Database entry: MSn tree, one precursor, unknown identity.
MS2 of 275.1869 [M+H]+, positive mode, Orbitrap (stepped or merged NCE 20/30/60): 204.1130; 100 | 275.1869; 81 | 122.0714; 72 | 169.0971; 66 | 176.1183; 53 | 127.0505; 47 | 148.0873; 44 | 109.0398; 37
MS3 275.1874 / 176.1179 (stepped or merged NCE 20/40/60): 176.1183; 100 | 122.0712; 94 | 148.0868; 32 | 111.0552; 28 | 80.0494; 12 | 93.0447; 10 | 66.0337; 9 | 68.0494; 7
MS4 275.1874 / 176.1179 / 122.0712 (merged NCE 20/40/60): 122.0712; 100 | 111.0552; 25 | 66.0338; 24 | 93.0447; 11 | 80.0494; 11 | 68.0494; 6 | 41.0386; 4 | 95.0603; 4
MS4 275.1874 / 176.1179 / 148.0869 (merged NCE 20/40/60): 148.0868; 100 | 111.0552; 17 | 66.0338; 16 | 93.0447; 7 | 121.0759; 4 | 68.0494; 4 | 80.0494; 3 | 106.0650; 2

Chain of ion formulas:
C15H23N4O+, minus C5H9NO gives C10H14N3+, minus C4H6 gives C6H8N3+
C15H23N4O+, minus C5H9NO gives C10H14N3+, minus C2H4 gives C8H10N3+
formula	C15H22N4O
smiles	Cc1ccnc(N2CCC(C(=O)N3CCCC3)CC2)n1
